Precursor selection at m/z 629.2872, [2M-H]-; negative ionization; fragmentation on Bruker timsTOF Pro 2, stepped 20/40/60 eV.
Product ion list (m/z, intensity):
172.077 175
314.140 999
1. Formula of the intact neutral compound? C18H21NO4
2. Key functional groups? carboxylic acid, amide, benzene ring
3. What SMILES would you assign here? O=C(O)CC1(NC(=O)C2C3Cc4ccccc4C32)CCOCC1
4. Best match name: 2-(4-{1H,1aH,6H,6aH-cyclopropa[a]indene-1-amido}oxan-4-yl)acetic acid
